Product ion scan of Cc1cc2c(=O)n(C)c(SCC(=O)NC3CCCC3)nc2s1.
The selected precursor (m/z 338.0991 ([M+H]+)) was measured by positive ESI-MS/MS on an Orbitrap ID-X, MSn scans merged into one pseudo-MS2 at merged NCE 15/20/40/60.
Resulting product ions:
strong (>30%): 152.0163 253.0099 [C10H9N2O2S2+]
medium (5-30%): 97.0105 124.0214 [C6H6NS+] 170.0270 180.0114
weak (<5%): 80.0493 [C5H6N+] 122.0058 181.9728 [C7H4NOS2+] 209.0840 338.0984 [C15H20N3O2S2+]
